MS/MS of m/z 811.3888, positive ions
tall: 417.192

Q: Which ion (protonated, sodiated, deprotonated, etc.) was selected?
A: [2M+Na]+
Q: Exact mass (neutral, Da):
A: 394.2005
Q: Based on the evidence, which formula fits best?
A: C22H26N4O3
Q: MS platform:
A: Bruker timsTOF Pro 2
Q: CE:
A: 40 eV
Q: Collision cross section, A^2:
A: 284.1
